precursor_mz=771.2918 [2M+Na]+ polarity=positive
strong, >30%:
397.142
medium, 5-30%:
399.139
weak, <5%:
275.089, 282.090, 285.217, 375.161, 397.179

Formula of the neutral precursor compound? C19H23ClN4O2. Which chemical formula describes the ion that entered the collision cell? C38H46Cl2N8NaO4+. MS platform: Bruker timsTOF Pro 2. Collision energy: 60 eV. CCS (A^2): 265.3.
